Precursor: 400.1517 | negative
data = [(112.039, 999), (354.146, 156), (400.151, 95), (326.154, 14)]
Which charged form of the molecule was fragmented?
[M+HCOO]-
Uncharged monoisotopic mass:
355.1532
Which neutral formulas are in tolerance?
C19H21N3O4 (+0.8 ppm), C17H23F2N3OS (+1.4 ppm), C12H26FN5O2S2 (+6.5 ppm), C8H22F4N7O2P (+7.4 ppm); 60 CHNOPSFCl formulas within 10 ppm
Formula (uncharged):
C19H21N3O4
Functional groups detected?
amide, lactam, benzene ring, furan
Best-matching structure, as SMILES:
CNC(=O)C1CC(=O)N(C2CN(C(=O)c3cc4cccc(C)c4o3)C2)C1
Which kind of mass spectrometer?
Bruker timsTOF Pro 2
Energy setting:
20 eV
Collision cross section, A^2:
199.3
